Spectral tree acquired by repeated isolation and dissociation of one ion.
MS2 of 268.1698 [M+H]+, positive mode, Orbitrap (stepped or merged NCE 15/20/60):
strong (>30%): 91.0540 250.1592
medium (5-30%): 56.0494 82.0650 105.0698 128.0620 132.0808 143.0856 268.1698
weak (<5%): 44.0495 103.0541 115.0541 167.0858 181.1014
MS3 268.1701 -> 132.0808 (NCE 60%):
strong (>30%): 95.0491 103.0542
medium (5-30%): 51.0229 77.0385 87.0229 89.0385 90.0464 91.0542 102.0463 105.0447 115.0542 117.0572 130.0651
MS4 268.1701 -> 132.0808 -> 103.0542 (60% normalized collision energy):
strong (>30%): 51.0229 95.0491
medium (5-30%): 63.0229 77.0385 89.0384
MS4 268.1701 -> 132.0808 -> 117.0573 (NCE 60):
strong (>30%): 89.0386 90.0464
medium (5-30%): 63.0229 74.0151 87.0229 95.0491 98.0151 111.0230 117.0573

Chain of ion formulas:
C18H22NO+ -(C9H12O)-> C9H10N+ -(CH3N)-> C8H7+
C18H22NO+ -(C9H12O)-> C9H10N+ -(CH3)-> C8H7N+
1. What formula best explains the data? C18H21NO
2. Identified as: Azacyclonol
3. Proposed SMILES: OC(c1ccccc1)(c1ccccc1)C1CCNCC1
